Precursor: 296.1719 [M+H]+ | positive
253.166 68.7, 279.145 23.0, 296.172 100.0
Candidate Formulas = C13H21N5O3 (+0.6 ppm), C13H29NO2S2 (+2.2 ppm), C10H22FN5O4 (-3.2 ppm); 6 CHNOPSFCl formulas within 5 ppm
Formula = C13H21N5O3
Groups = methoxy; urea; pyrimidine
Smiles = COCc1nc(OC)cc(N2CCCN(C(N)=O)CC2)n1
Instrument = Orbitrap ID-X
Collision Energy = 20% (normalized)
